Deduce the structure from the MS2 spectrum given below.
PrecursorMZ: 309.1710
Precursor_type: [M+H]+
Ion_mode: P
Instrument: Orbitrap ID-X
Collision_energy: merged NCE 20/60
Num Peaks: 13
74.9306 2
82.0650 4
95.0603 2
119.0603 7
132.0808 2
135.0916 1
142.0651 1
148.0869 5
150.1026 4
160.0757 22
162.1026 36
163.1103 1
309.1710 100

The [M+H]+ assignment implies a neutral mass of 309.1710 - 1.0073 = 308.1637 Da.
Tolerance 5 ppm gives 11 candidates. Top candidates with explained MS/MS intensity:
C18H20N4O 0.0 ppm, 98%
C10H22ClFN8 -0.9 ppm, 33%
C8H18F2N10O +1.3 ppm, 84%
C15H21FN4O2 -3.7 ppm, 98%
Coverage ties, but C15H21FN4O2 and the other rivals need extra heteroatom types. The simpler C18H20N4O is right (0.0 ppm; RDBE 11).
Fragments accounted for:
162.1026 C9H12N3+, loss of C9H9NO
160.0757 C10H10NO+, loss of C8H11N3
150.1026 C8H12N3+, loss of C10H9NO
148.0869 C8H10N3+, loss of C10H11NO
119.0603 C7H7N2+, loss of C11H14N2O
82.0650 C5H8N+, loss of C13H13N3O
It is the C18H20N4O compound drawn as O=c1cccc2n1CC1CC2CN(c2ccnc(C3CC3)n2)C1.
